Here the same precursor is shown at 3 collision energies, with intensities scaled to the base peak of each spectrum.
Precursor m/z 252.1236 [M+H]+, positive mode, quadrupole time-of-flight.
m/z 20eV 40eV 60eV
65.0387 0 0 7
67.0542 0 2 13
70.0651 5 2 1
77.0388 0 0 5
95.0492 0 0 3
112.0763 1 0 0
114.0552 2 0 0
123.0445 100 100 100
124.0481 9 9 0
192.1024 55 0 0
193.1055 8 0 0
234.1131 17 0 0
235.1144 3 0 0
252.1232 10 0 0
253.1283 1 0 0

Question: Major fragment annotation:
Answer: 234.1131 C13H16NO3+, 192.1024 C11H14NO2+, 123.0445 C7H7O2+, 67.0542 C5H7+
Question: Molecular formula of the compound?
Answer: C13H17NO4
Question: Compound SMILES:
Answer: Cc1cc(C)c(C(=O)N2CCCC2CC(=O)O)o1
